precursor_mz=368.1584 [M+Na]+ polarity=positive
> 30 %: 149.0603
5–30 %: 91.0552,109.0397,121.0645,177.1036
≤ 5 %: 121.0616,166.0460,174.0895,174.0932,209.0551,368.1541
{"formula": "C18H23N3O4", "fragments": "149.0603 C9H9O2+; 109.0397 C5H5N2O+; 91.0552 C7H7+", "smiles": "COc1cc(C(=O)N2CCOCC2c2noc(C(C)C)n2)ccc1C", "instrument": "Bruker timsTOF Pro 2", "collision_energy": "40 eV", "ccs": "197.9"}
